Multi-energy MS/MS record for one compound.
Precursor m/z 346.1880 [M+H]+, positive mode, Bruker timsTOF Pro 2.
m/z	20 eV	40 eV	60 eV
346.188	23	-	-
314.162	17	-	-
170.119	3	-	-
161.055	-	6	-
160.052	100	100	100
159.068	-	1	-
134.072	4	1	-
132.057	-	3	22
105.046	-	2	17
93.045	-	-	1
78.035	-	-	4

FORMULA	C17H23N5O3
SMILES	C1CN(C(=O)OC)CCC1C(C)NC(=O)c1cnn2ccc(C)nc12
